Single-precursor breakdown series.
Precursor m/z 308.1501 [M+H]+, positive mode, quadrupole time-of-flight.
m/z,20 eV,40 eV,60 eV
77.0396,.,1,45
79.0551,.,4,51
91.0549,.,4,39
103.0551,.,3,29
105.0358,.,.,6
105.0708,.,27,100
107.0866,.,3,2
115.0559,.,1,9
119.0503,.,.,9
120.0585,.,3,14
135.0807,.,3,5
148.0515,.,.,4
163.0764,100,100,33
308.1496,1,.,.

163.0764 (C10H11O2+) dominates at low energy and 105.0708 (C8H9+) at high energy.
fragments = 163.0764 C10H11O2+; 120.0585 C8H8O+; 105.0708 C8H9+; 103.0551 C8H7+; 91.0549 C7H7+; 79.0551 C6H7+; 77.0396 C6H5+
formula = C16H21NO5
smiles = COc1c(C)cc(C(=O)N2CCOCC2CC(=O)O)cc1C
